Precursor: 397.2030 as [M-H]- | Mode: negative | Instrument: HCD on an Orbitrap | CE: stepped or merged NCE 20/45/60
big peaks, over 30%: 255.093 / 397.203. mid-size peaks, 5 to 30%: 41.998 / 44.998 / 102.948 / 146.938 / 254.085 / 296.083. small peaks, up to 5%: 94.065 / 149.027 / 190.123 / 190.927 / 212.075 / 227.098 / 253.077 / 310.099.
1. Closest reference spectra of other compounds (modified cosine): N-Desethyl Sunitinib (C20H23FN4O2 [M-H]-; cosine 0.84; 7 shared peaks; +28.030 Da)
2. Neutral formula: C22H27FN4O2
3. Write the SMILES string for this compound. CCN(CC)CCNC(=O)c1c(C)[nH]c(C=C2C(=O)Nc3ccc(F)cc32)c1C
4. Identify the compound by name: Sunitinib
